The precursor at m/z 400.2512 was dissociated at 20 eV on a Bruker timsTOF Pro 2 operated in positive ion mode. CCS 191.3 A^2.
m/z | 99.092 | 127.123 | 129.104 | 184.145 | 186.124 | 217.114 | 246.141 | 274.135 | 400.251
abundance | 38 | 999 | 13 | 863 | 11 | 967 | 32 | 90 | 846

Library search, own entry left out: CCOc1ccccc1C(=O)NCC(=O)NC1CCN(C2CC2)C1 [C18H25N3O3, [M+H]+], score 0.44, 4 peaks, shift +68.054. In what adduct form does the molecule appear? [M+H]+. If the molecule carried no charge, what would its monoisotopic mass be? 399.2434. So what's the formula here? C22H30FN5O. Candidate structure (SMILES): CC1(C)CN(C(=O)C(C)(C)N2CCNCC2)C1c1nccn1-c1ccc(F)cc1. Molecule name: 1-{2-[1-(4-fluorophenyl)-1H-imidazol-2-yl]-3,3-dimethylazetidin-1-yl}-2-methyl-2-(piperazin-1-yl)propan-1-one.
